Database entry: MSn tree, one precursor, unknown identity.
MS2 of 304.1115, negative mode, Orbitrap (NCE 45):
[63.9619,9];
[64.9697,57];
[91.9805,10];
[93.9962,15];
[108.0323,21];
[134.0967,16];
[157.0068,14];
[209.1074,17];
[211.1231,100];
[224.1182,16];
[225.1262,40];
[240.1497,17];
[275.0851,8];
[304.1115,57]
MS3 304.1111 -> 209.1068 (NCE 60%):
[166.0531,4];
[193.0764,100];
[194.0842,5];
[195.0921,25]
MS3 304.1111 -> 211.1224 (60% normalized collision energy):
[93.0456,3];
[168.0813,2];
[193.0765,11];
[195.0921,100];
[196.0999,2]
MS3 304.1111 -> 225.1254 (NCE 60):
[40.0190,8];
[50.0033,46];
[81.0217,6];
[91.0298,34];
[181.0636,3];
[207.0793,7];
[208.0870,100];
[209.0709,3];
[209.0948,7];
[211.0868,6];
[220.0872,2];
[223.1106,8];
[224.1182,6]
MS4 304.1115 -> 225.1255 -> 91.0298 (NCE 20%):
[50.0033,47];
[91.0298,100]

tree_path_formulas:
C15H18N3O2S- -(CH5NO2S)-> C14H13N2-
1. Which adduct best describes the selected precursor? [M-H]-
2. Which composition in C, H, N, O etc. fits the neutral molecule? C15H19N3O2S
3. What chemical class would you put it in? Pyridinesulfonamides
4. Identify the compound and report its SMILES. N(c1cccc(C(C)C)c1)c1ncccc1S(=O)(=O)NC
